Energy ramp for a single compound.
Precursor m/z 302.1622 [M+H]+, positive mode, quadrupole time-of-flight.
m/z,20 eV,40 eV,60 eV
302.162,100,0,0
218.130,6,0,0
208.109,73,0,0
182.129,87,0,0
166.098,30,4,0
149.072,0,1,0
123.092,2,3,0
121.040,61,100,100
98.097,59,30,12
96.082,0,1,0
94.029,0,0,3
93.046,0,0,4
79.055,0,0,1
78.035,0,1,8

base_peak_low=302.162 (C15H20N5O2+); base_peak_high=121.040 (C6H5N2O+)
Formula:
C15H19N5O2
Identify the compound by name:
2-(5-methyl-1,2,4-oxadiazol-3-yl)-N-(pyridin-3-yl)azepane-1-carboxamide
Connectivity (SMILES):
Cc1nc(C2CCCCCN2C(=O)Nc2cccnc2)no1
